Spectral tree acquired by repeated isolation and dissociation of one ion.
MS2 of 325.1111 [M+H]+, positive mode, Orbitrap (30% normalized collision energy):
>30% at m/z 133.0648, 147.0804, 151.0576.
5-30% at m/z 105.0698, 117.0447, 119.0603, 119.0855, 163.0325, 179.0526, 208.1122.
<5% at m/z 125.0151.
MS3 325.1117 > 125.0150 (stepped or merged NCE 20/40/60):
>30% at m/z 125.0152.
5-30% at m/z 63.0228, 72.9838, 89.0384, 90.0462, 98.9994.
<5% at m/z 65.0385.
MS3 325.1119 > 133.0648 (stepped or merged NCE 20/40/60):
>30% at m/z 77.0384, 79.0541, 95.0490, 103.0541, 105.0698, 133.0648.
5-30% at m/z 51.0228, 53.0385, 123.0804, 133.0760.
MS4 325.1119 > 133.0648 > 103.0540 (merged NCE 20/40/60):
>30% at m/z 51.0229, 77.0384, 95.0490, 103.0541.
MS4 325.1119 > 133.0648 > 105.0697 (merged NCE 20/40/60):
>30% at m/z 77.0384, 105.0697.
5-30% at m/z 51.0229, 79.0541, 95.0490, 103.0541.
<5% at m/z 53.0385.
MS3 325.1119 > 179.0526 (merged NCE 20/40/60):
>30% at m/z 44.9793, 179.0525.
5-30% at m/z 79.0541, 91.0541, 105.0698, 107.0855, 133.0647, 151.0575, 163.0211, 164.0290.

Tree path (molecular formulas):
C17H17N4OS+ -(C8H8N4S)-> C9H9O+ -(CH2O)-> C8H7+
C17H17N4OS+ -(C8H8N4S)-> C9H9O+ -(CO)-> C8H9+
C17H17N4OS+ -(C7H6N4)-> C10H11OS+
FORMULA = C17H16N4OS
SMILES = Cc1ccc(C)c(C(=O)CSc2nnnn2-c2ccccc2)c1
